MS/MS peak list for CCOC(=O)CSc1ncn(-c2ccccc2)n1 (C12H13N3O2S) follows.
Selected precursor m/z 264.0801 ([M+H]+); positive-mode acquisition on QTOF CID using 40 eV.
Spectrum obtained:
77.0390:62[C6H5+] 91.0550:41 104.0500:123 117.0581:47 119.0603:60 128.0500:245 129.0475:148 131.0611:157 132.0688:245 135.0262:40 136.0221:870 146.0718:132[C8H8N3+] 148.0221:47 149.0177:40 157.0640:116 163.0331:311 173.0171:44[C9H5N2S+] 176.0281:611[C8H6N3S+] 190.0438:999[C9H8N3S+] 218.0388:273[C10H8N3OS+]
